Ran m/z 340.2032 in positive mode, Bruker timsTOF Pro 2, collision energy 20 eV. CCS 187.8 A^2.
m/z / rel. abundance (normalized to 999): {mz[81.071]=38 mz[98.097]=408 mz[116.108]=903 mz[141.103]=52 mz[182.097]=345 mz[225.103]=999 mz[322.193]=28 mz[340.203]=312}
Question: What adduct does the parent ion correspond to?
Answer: [M+H]+
Question: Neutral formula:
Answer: C20H25N3O2
Question: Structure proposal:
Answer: CC(NC(=O)NC1CCCCC1O)c1ccc(-c2cccnc2)cc1
